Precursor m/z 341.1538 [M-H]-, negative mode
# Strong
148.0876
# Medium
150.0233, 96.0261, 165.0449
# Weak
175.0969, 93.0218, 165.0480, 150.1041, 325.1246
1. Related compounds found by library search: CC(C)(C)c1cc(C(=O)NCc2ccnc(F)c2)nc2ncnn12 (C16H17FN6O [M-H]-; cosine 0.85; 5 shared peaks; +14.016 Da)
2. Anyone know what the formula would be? C17H19FN6O
3. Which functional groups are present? amide; pyridine; pyrimidine; aryl fluoride
4. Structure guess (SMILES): CC(NC(=O)c1cc(C(C)(C)C)n2ncnc2n1)c1cncc(F)c1
5. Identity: 7-tert-butyl-N-[1-(5-fluoropyridin-3-yl)ethyl]-[1,2,4]triazolo[1,5-a]pyrimidine-5-carboxamide
6. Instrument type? Bruker timsTOF Pro 2
7. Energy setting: 40 eV
8. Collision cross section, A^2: 187.7
